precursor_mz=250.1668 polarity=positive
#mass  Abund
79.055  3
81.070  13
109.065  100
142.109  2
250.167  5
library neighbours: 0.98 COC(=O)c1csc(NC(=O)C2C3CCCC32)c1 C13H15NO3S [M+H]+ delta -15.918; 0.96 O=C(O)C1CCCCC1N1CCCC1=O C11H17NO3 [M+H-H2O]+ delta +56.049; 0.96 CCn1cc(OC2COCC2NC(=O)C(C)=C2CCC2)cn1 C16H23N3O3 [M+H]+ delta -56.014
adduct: [M+H]+
candidate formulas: C12H19N5O (+2.3 ppm), C12H27NS2 (+4.1 ppm), C11H24ClN3O (-5.1 ppm), C11H23NO5 (+7.6 ppm); 6 CHNOPSFCl formulas within 10 ppm
formula: C12H19N5O
fragments: 109.065 C7H9O+, 81.070 C6H9+, 79.055 C6H7+
smiles: CCCC(NC(=O)C1C2CCCC21)c1nnn[nH]1
instrument: Bruker timsTOF Pro 2
collision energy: 20 eV
ccs: 162.1
